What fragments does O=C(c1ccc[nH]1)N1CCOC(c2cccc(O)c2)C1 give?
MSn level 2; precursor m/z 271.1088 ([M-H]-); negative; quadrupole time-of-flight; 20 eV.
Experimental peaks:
High [> 30 %]: 110.025, 135.047, 160.077, 271.110. Mid [5–30 %]: 121.029, 178.087, 227.083. Low [≤ 5 %]: 66.036, 133.066, 144.045, 149.072, 253.098.
